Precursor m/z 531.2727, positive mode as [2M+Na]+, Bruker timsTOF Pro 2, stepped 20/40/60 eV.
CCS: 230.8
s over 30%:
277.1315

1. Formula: C16H18N2O
2. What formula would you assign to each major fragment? 277.1315 C16H18N2NaO+
